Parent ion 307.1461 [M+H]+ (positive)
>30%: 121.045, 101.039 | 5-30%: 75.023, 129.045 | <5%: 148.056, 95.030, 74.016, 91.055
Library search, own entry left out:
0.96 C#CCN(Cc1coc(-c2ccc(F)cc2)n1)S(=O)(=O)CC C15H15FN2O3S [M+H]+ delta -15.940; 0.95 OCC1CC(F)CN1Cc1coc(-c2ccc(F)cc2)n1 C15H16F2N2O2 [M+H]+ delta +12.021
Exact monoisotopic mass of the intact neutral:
306.1380
What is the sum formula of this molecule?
C16H19FN2O3
Any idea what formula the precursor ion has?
C16H20FN2O3+
Double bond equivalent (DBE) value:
8
What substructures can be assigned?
methoxy, tertiary amine, benzene ring, morpholine, aryl fluoride
Q: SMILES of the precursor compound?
Fc1ccc(-c2nc(CN3CCOC(COC)C3)co2)cc1
Instrument:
Bruker timsTOF Pro 2
Collision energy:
60 eV
Collision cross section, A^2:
169.8
